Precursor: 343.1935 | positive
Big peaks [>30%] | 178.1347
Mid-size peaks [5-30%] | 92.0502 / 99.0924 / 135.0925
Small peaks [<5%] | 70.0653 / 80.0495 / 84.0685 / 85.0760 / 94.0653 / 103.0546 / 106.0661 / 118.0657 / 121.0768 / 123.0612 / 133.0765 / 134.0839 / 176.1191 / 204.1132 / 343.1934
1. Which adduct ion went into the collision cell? [M+H]+
2. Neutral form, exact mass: 342.1856
3. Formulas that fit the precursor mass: C19H23FN4O (+1.9 ppm), C18H27FO5 (+5.8 ppm), C14H30O9 (-8.1 ppm); 42 CHNOPSFCl formulas within 10 ppm
4. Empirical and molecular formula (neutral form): C19H23FN4O
5. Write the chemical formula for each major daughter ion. 99.0924 C5H11N2+
6. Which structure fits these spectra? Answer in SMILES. O=C(NCCc1ccccc1F)N1CCN(Cc2ccccn2)CC1
7. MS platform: Bruker timsTOF Pro 2
8. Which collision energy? 20/40/60 eV combined
9. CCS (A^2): 173.4
